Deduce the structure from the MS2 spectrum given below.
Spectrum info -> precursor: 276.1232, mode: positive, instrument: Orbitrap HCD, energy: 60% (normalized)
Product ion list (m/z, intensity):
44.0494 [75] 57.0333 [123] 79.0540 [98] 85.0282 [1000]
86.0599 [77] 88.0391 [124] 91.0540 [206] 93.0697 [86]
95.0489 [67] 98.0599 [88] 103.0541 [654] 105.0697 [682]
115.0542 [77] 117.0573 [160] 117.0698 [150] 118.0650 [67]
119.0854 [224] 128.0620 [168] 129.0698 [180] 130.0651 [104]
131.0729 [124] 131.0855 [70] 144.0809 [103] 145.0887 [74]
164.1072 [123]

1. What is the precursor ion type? [M+H]+
2. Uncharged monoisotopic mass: 275.1158
3. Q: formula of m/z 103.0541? C8H7+
4. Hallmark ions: 91.0540 = benzyl/tropylium
5. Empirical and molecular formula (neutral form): C15H17NO4
6. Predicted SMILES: O=C(O)CC1CN(C(=O)C2Cc3ccccc32)CCO1
